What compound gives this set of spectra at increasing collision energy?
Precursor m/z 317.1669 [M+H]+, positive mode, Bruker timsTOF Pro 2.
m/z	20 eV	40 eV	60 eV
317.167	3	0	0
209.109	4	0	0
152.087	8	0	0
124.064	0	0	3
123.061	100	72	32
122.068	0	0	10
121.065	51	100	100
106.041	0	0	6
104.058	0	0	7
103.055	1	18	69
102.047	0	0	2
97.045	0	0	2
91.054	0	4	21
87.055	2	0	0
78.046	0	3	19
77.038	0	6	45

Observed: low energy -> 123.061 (C8H8F+) base peak; high energy -> 121.065 (C8H9O+) base peak.
Fragments	123.061 C8H8F+, 121.065 C8H9O+, 103.055 C8H7+, 91.054 C7H7+, 78.046 C6H6+, 77.038 C6H5+
Formula	C18H21FN2O2
Smiles	COc1ccc(CNC(=O)N(C)C(C)c2ccc(F)cc2)cc1
